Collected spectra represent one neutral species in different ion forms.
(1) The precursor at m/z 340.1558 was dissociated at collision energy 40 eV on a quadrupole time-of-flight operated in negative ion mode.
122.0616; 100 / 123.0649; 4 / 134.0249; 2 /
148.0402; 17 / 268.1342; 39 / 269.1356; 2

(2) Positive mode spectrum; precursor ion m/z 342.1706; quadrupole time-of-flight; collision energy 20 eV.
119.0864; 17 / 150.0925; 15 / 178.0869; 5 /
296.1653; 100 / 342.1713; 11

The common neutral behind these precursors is 341.1631 from 340.1558 as [M-H]-; 341.1633 from 342.1706 as [M+H]+.
{"formula": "C20H23NO4", "fragments": "from the [M-H]- precursor, 268.1342 C17H18NO2-, 148.0402 C8H6NO2-, 122.0616 C7H8NO-", "smiles": "Cc1ccc(C(C)C(=O)Nc2ccc(C)c(OC(C)C(=O)O)c2)cc1"}
